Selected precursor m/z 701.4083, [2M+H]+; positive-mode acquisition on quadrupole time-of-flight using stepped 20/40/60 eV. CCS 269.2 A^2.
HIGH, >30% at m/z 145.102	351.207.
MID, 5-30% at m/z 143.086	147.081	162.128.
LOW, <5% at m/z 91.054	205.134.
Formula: C22H26N2O2
Groups: urea, benzene ring
Smiles: C1C(Cc2cccc(C)c2)CN1C(=O)NC(C)C1COc2ccccc21
